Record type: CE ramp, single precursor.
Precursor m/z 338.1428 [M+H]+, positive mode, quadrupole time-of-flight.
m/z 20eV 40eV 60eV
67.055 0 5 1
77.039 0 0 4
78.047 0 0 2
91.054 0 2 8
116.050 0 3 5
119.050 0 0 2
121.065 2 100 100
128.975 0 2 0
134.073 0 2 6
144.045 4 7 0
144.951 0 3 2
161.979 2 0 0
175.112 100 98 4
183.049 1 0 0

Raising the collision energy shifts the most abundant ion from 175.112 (C12H15O+) to 121.065 (C8H9O+).
FRAGMENTS	175.112 C12H15O+, 121.065 C8H9O+
FORMULA	C17H23NO4S
SMILES	COc1ccc(C2(C(=O)NC3CCS(=O)(=O)C3)CCCC2)cc1
